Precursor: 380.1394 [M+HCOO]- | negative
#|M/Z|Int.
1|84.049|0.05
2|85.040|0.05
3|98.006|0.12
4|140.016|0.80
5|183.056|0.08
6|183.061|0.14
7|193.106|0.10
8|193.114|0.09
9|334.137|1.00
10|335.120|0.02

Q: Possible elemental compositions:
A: C12H25ClF3N3S (+0.6 ppm), C15H21N5O2S (-1.2 ppm), C9H20F3N5O5 (-1.4 ppm), C11H23F2NO8 (+6.0 ppm), C9H23F2N5O4S (-8.0 ppm); 46 CHNOPSFCl formulas within 10 ppm
Q: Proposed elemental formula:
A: C15H21N5O2S
Q: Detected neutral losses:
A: CH2O2 (formic acid from the adduct) to 334.137
Q: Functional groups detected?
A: urea, morpholine, pyrazole, thiazole
Q: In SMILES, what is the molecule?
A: Cc1csc(C2CN(C(=O)NCCc3ccnn3C)CCO2)n1
Q: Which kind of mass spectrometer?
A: Bruker timsTOF Pro 2
Q: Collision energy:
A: 20 eV
Q: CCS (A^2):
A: 197.7
